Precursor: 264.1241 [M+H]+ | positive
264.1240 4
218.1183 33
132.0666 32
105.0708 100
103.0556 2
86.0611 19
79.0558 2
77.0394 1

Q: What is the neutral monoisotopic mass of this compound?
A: 263.1158
Q: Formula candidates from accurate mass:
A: C7H14F5N5 (-0.4 ppm), C15H13N5 (-1.0 ppm), C14H17NO4 (+4.0 ppm), C14H18ClN3 (-8.0 ppm), C9H17F4NO3 (+9.0 ppm); 16 CHNOPSFCl formulas within 10 ppm
Q: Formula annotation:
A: C14H17NO4
Q: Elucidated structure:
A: CC(C(=O)NC1CCOC1C(=O)O)c1ccccc1
Q: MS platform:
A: Bruker timsTOF Pro 2
Q: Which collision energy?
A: 20 eV
Q: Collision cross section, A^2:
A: 157.4
